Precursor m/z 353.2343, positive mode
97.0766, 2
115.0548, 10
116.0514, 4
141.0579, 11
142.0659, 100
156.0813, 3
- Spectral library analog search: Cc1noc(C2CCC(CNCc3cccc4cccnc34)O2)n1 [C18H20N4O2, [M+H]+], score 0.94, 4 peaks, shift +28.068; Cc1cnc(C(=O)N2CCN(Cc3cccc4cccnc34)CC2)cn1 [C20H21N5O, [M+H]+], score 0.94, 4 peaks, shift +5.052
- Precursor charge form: [M+H]+
- Top-ranked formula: C21H28N4O
- What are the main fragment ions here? 156.0813 C11H10N+, 142.0659 C10H8N+, 141.0579 C10H7N+
- Which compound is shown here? 1-(piperidin-1-yl)-2-{4-[(quinolin-6-yl)methyl]piperazin-1-yl}ethan-1-one
- Top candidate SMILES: O=C(CN1CCN(Cc2ccc3ncccc3c2)CC1)N1CCCCC1
- Instrument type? Bruker timsTOF Pro 2
- CE: 60 eV
- Collision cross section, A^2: 191.4
